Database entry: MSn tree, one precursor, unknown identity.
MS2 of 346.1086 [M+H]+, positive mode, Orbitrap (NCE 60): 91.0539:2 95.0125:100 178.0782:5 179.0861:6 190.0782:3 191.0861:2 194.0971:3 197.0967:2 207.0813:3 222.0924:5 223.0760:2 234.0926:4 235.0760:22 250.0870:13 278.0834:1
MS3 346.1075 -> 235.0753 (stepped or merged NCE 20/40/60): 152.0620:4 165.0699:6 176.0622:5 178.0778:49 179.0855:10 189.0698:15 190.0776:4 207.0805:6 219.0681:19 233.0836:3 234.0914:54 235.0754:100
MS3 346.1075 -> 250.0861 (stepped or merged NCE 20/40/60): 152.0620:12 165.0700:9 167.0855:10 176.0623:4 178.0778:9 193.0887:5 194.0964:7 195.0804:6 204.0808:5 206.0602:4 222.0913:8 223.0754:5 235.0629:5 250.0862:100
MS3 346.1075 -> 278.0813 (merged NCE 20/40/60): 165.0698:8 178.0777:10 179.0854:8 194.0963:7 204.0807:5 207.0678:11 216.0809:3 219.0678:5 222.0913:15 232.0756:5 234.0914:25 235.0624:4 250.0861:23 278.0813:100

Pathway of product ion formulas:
C21H16NO4+ -(C5H5NO2)-> C16H11O2+
C21H16NO4+ -(C5H4O2)-> C16H12NO2+
C21H16NO4+ -(C4H4O)-> C17H12NO3+
1. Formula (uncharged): C21H15NO4
2. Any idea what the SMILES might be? Cc1cc(NC(=O)c2ccco2)ccc1-c1cc2ccccc2oc1=O
